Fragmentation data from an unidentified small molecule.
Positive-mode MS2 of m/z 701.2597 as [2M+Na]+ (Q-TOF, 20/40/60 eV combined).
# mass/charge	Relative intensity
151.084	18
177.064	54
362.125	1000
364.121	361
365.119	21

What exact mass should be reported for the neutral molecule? 339.1350
Report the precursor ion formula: C32H44Cl2N6NaO6+
Formula: C16H22ClN3O3
Number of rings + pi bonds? 7
Key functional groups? lactam, methoxy, urea, benzene ring, aryl chloride
Resolved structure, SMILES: COc1ccc(CCNC(=O)NC2C(=O)NCCC2C)c(Cl)c1
Name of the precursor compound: 3-[2-(2-chloro-4-methoxyphenyl)ethyl]-1-(4-methyl-2-oxopiperidin-3-yl)urea
